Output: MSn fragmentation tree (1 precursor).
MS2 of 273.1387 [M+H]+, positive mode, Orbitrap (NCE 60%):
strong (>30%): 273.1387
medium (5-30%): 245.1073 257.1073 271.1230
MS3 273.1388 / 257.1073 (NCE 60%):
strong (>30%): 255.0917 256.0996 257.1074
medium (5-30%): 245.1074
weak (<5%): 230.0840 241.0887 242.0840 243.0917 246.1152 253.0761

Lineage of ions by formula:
C19H17N2+, minus CH4 gives C18H13N2+
{"formula": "C19H16N2", "class": "Organoheterocyclic compounds / Indoles and derivatives", "np_class": "Alkaloids / Tryptophan alkaloids / Carboline alkaloids", "smiles": "c1ccc2c3ccn4cc5c(cc4c-3nc2c1)CCCC5", "name": "Sempervirene"}
